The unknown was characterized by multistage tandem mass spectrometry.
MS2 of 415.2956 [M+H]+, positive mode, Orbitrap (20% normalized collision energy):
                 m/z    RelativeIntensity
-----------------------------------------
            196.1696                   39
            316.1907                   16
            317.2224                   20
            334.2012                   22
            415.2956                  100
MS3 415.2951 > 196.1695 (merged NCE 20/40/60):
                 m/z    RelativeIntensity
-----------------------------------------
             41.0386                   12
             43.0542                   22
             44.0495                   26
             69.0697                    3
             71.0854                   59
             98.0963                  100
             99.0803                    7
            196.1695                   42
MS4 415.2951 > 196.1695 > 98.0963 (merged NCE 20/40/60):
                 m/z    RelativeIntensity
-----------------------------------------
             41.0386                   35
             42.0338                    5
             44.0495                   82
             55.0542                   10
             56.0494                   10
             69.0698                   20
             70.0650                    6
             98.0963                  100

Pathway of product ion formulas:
C25H39N2O3+ -(C13H17NO2)-> C12H22NO+ -(C6H10O)-> C6H12N+
Formula: C25H38N2O3
Smiles: CCC(CC)C(=O)N1CCCC(COc2ccc(C(=O)N3CCC(C)CC3)cc2)C1
Name: 2-ETHYL-1-(3-{[4-(4-METHYLPIPERIDINE-1-CARBONYL)PHENOXY]METHYL}PIPERIDIN-1-YL)BUTAN-1-ONE
